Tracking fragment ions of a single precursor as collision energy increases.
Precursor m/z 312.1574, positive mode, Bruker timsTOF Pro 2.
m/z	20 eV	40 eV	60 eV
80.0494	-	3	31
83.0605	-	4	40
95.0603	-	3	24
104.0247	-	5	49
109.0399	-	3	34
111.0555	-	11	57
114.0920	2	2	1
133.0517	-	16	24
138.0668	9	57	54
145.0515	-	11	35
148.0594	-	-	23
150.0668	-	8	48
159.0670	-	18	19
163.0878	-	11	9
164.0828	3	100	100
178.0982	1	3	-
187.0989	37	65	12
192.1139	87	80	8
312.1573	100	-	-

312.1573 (C15H18N7O+) rules the low-energy spectrum, and 164.0828 (C8H10N3O+) rules the high-energy one.
ADDUCT: [M+H]+
FRAGMENTS: 192.1139 C10H14N3O+, 187.0989 C10H11N4+, 164.0828 C8H10N3O+, 163.0878 C9H11N2O+, 159.0670 C8H7N4+, 150.0668 C7H8N3O+, 145.0515 C7H5N4+, 138.0668 C6H8N3O+
FORMULA: C15H17N7O
SMILES: c1nc(C#N)cnc1NC1CCCN(c2nccn(C)c2=O)C1
